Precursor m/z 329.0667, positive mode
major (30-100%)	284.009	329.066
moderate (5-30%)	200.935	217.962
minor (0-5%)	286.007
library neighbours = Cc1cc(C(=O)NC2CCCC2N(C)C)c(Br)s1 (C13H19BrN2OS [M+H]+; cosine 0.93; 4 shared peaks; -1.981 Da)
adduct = [M+H]+
neutral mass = 328.0587
formula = C14H18BrFN2O
fragments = 284.009 C12H12BrFNO+; 217.962 C7H6BrFNO+; 200.935 C7H3BrFO+
smiles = CN(C)C1CCCC1NC(=O)c1cc(Br)ccc1F
instrument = Bruker timsTOF Pro 2
collision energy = 20 eV
ccs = 167.9
